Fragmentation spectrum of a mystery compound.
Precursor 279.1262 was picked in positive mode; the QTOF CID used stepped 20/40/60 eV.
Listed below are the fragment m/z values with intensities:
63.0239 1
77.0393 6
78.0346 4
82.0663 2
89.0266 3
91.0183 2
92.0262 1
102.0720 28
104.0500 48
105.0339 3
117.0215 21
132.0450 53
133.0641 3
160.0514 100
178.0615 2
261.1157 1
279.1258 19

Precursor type [M+H]+; M(neutral) = 279.1262 - 1.0073 = 278.1189 Da.
Mass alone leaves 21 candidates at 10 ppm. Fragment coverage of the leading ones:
C15H19ClN2O +1.2 ppm, 89%
C14H19N2O2P +1.8 ppm, 89%
C13H15FN4O2 +3.7 ppm, 100%
C16H14N4O +7.8 ppm, 89%
Peak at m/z 102.0720: consistent with C5H9FN+ from C13H15FN4O2, impossible for C16H14N4O.
Formula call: C13H15FN4O2 | +3.7 ppm | RDBE 8
Main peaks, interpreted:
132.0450 C5H7FNO2+, loss of C8H9N3
102.0720 C5H9FN+, loss of C8H7N3O2
Substructure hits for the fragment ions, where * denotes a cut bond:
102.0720 *CC1CC(F)CN1*
Structure: Cn1nnc2cc(C(=O)N3CC(F)CC3CO)ccc21 (C13H15FN4O2).
